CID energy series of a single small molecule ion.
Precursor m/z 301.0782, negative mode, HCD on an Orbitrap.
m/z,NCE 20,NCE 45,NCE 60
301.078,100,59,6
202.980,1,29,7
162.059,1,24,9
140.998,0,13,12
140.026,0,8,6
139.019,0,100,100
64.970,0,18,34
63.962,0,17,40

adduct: [M-H]-
fragments: 202.980 C7H6ClNO2S-; 162.059 C6H12NO2S-; 64.970 HO2S-; 63.962 O2S-
formula: C13H19ClN2O2S
smiles: Cc1ccc(Cl)cc1NS(=O)(=O)N1CCC(C)CC1
